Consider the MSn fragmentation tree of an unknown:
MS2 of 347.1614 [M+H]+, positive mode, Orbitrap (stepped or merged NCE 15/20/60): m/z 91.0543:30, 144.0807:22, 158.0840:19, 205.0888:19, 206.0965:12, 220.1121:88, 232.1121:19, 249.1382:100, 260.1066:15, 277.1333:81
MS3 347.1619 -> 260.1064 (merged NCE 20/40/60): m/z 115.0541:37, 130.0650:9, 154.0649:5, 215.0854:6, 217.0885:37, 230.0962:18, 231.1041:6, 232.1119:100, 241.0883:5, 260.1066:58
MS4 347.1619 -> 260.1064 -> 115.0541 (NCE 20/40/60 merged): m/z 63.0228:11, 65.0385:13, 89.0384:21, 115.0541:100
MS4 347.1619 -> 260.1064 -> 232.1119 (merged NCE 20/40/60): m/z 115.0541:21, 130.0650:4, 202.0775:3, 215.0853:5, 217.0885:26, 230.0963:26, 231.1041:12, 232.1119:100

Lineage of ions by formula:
C19H19N6O+ -(CH5N5)-> C18H14NO+ -(C9H7NO)-> C9H7+
C19H19N6O+ -(CH5N5)-> C18H14NO+ -(CO)-> C17H14N+
{"formula": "C19H18N6O", "smiles": "O=C(NCCc1c[nH]c2ccccc12)C(c1ccccc1)n1cnnn1", "name": "EiM08-18158"}
